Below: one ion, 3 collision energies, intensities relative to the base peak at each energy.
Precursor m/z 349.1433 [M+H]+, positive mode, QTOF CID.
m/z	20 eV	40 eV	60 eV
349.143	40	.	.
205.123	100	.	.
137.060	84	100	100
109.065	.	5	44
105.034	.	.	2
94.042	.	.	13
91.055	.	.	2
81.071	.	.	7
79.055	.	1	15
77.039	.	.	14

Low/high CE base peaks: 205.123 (C13H17O2+) / 137.060 (C8H9O2+).
FORMULA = C17H21ClN4O2
NAME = 5-chloro-N4-{[2-(cyclopentyloxy)-4-methoxyphenyl]methyl}pyrimidine-4,6-diamine
SMILES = COc1ccc(CNc2ncnc(N)c2Cl)c(OC2CCCC2)c1
